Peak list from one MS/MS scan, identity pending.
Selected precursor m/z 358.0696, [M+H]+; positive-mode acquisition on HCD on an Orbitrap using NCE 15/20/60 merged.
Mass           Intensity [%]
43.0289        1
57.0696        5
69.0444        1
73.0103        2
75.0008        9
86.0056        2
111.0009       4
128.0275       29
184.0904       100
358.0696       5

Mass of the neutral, [M+H]+ basis: 358.0696 - 1.0073 = 357.0623 Da
Elemental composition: C13H20BrN5S, +0.1 ppm, RDBE 6.
Given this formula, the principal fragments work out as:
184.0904 C8H14N3S+, loss of C5H7BrN2
128.0275 C4H6N3S+, loss of C9H15BrN2
111.0009 C4H3N2S+, loss of C9H18BrN3
57.0696 C4H9+, loss of C9H12BrN5S; butyl cation
Give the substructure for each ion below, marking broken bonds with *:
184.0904 *CCc1nnc(NCCCC)s1
111.0009 *CCc1nnc(*)s1
57.0696 *CCCC
The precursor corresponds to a C13H20BrN5S species with structure n1nc(NCCCC)sc1CCn1nc(C)c(Br)c1C.
